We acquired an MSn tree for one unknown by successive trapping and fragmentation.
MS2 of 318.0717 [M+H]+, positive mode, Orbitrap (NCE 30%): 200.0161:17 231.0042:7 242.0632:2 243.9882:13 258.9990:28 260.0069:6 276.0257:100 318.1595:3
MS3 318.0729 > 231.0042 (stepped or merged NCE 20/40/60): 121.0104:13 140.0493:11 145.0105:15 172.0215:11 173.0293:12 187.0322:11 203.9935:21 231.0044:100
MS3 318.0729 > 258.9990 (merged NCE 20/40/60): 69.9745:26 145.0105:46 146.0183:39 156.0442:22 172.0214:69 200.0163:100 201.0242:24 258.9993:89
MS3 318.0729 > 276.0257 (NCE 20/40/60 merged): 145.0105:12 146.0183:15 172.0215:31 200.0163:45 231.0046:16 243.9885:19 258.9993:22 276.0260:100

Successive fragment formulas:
C15H16N3OS2+ -(C4H9NO)-> C11H7N2S2+
C15H16N3OS2+ -(C3H9N)-> C12H7N2OS2+
C15H16N3OS2+ -(C3H6)-> C12H10N3OS2+
Question: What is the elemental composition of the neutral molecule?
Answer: C15H15N3OS2
Question: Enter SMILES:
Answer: CC(C)Sc1nc2sc(-c3ccccc3)cc2c(=O)n1N
